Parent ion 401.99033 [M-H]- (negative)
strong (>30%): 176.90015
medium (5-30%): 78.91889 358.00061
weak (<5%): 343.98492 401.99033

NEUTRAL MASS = 402.9990
FORMULA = C17H14BrN3O2S
FRAGMENTS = 358.00061 C16H13BrN3S-; 176.90015 C2BrN3S-; 78.91889 Br-
CLASS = Organoheterocyclic compounds > Azoles > Triazoles
SMILES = O=C(O)CSc1nnc(Br)n1-c1ccc(C2CC2)c2ccccc12
NAME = Lesinurad
INSTRUMENT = Orbitrap ID-X
COLLISION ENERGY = 15% (normalized)
